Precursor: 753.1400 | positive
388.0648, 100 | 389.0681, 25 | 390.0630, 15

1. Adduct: [2M+Na]+
2. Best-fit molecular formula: C17H19NO4S2
3. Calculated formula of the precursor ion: C34H38N2NaO8S4+
4. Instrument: Bruker timsTOF Pro 2
5. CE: 20 eV
6. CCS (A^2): 273.4
